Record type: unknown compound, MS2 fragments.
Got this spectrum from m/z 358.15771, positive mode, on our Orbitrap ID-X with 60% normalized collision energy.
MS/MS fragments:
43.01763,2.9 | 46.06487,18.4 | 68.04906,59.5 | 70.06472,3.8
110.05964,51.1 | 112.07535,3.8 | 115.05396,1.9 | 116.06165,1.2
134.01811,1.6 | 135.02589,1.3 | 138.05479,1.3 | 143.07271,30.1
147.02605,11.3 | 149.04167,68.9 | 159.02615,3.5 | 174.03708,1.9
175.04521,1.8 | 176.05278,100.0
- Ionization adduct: [M+H]+
- What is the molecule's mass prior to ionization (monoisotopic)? 357.1511
- What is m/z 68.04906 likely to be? C4H6N+
- Product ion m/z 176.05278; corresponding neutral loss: C9H14N2O2
- Provide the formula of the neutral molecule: C19H23N3O2S
- Candidate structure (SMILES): Cc1noc(C)c1CC(=O)NCC(c1csc2ccccc12)N(C)C
